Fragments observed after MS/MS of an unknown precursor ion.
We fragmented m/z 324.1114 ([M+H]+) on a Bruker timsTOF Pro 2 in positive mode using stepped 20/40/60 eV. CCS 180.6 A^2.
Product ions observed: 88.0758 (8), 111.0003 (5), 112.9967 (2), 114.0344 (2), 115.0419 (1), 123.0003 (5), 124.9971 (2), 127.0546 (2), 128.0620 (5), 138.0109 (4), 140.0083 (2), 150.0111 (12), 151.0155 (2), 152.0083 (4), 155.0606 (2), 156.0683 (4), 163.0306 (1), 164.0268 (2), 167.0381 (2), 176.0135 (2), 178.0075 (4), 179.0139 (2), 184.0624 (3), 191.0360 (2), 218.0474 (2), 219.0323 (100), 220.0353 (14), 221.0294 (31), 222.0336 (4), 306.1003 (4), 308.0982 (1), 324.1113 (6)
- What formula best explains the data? C15H18ClN3O3
- Tentative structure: Cc1nn(-c2ccc(Cl)cc2)cc1C(=O)NC(C)(CO)CO
